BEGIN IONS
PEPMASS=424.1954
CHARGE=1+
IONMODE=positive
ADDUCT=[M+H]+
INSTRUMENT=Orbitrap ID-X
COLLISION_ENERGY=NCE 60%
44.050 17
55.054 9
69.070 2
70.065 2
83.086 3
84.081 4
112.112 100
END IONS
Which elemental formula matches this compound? C20H24F3N5O2
Proposed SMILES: CC1CCCCN1CC(=O)Nc1ccc(F)c(NC(=O)c2cnn(C)c2C(F)F)c1
